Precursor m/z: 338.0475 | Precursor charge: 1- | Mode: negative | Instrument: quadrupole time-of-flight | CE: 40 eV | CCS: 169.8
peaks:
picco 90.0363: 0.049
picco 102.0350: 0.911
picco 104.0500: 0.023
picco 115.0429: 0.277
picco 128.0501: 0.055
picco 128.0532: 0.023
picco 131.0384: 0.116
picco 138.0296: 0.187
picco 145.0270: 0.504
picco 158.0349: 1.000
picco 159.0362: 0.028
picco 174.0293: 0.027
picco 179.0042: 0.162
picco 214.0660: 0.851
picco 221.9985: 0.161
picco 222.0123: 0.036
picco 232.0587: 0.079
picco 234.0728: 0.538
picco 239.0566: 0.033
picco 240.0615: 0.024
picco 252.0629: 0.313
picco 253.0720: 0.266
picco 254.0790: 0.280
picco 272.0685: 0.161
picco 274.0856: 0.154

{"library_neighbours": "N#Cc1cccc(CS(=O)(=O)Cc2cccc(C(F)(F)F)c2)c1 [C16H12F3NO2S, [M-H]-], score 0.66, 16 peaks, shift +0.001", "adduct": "[M-H]-", "neutral_mass": "339.0541", "formula": "C16H12F3NO2S", "rdbe": "10", "smiles": "N#Cc1cccc(CS(=O)(=O)Cc2ccc(C(F)(F)F)cc2)c1"}
